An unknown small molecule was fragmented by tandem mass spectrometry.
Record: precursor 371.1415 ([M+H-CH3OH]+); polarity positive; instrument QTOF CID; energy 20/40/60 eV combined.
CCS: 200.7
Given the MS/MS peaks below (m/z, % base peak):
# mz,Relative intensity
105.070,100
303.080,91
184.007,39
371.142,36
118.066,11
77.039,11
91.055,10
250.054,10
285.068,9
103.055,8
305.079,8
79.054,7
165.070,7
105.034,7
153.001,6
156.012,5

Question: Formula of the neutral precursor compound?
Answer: C21H26N2O4S
Question: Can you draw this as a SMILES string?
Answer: COCc1cccc(CNC(=O)c2cccc(S(=O)(=O)NC3CCCC3)c2)c1
